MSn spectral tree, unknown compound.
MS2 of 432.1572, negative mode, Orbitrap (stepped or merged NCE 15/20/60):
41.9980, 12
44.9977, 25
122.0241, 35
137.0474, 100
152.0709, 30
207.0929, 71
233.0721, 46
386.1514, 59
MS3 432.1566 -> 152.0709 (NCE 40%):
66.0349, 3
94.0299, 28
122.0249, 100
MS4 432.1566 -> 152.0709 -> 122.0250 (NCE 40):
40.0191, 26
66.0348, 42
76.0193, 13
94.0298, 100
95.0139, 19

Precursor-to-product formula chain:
C21H23FN3O6- -(C13H13FN2O4)-> C8H10NO2- -(C2H6)-> C6H4NO2-
1. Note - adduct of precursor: [M+HCOO]-
2. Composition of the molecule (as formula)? C20H22FN3O4
3. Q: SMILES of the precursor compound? COc1cccc(NC(=O)NCC2CC(=O)N(c3ccc(F)cc3)C2)c1OC
